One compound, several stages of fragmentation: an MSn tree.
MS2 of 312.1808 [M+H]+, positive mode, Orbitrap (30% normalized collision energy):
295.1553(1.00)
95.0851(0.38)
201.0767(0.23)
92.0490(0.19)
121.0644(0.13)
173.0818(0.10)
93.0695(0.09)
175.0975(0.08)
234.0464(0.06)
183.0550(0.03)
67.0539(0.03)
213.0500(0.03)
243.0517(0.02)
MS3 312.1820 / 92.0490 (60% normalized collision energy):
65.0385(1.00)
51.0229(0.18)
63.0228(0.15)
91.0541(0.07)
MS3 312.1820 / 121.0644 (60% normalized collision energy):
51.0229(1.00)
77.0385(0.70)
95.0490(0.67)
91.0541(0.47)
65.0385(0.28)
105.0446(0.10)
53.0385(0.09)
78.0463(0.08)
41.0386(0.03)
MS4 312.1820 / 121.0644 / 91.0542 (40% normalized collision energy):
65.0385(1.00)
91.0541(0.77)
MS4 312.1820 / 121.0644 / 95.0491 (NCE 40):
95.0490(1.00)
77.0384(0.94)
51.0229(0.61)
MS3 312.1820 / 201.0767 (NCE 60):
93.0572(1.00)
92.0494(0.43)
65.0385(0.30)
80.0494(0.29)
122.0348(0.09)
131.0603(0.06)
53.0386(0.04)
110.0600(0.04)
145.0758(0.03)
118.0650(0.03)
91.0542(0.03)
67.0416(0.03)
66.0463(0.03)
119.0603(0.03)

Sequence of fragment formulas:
C17H22N5O+, minus C11H16N4O gives C6H6N+
C17H22N5O+, minus C9H13N5 gives C8H9O+, minus CH2O gives C7H7+
C17H22N5O+, minus C9H13N5 gives C8H9O+, minus C2H2 gives C6H7O+
C17H22N5O+, minus C7H13N gives C10H9N4O+
{"formula": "C17H21N5O", "smiles": "NC1CC2CC(C(=O)Nc3cnn(Cc4cccnc4)c3)CC12", "name": "rac-(1R,5R,6S)-6-amino-N-{1-[(pyridin-3-yl)methyl]-1H-pyrazol-4-yl}bicyclo[3.2.0]heptane-3-carboxamide"}
